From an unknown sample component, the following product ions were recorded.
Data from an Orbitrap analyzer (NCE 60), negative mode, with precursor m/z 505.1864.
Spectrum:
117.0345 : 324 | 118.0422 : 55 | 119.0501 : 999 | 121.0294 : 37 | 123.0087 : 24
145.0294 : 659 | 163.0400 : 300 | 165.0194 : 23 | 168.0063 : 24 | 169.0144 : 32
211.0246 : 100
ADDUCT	[M-H]-
FORMULA	C29H30O8
SMILES	COc1cc(CC2COC(c3ccc(O)c(OC)c3)C2COC(=O)C=Cc2ccc(O)cc2)ccc1O
NAME	Lariciresinol p-coumarate
